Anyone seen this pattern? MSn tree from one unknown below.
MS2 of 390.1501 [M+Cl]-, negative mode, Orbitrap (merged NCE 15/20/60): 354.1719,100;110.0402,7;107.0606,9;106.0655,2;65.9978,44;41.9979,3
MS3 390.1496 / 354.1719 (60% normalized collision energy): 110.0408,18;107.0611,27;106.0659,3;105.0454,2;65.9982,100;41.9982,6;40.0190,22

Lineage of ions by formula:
C19H22ClFN5O-, minus ClH gives C19H21FN5O-
Candidate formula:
C19H22FN5O
Structural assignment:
C1CCC2(C1)N=C(N1CCN(c3ccccc3F)CC1)NC(=O)C2C#N
Which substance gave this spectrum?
7-[4-(2-fluorophenyl)-1-piperazinyl]-9-oxo-6,8-diazaspiro[4.5]dec-7-ene-10-carbonitrile
